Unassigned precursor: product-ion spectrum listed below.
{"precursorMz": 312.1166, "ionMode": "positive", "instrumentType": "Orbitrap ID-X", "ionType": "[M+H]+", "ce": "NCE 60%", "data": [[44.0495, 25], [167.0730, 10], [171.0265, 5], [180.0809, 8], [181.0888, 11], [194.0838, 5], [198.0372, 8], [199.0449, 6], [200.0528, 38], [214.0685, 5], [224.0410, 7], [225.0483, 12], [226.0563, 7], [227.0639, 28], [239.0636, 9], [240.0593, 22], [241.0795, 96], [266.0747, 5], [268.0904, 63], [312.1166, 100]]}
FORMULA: C17H17N3OS
SMILES: Cc1sc2ncnc(N3CCOCC3)c2c1-c1ccccc1
